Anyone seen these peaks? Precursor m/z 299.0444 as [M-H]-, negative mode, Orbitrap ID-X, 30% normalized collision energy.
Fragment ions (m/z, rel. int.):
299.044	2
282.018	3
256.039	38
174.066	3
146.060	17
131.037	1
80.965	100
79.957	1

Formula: C10H12N4O5S
Name: Carbazochrome sulfonic acid
Smiles: CN1c2cc(O)c(N=NC(N)=O)cc2CC1S(=O)(=O)O
